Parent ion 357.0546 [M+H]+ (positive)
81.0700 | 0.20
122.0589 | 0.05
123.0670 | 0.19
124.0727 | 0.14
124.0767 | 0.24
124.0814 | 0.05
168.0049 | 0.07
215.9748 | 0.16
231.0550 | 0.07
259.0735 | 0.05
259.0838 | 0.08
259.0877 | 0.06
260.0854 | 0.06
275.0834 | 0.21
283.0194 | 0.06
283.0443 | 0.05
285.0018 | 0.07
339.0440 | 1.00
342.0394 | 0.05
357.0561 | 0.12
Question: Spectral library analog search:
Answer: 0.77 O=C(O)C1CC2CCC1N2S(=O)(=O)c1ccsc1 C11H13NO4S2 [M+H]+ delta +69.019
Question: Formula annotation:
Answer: C14H13FN2O6S
Question: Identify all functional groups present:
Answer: carboxylic acid; sulfonamide; benzene ring; pyrrolidine; aryl fluoride
Question: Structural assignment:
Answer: c1c(S(=O)(=O)N2C3CCC2C(C(=O)O)C3)c(F)cc2[nH]c(=O)oc12
Question: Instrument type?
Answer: Bruker timsTOF Pro 2
Question: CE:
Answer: 20 eV
Question: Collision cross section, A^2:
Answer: 172.0
